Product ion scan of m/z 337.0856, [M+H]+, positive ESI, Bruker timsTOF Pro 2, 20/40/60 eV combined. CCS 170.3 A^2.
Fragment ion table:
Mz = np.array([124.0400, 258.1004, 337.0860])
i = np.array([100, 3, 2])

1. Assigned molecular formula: C15H16N2O5S
2. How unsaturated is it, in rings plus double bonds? 9
3. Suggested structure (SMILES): o1cnc(C(=O)N2CCOc3ccc(S(C)(=O)=O)cc32)c1CC
4. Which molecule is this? 4-(5-ethyl-1,3-oxazole-4-carbonyl)-6-methanesulfonyl-3,4-dihydro-2H-1,4-benzoxazine
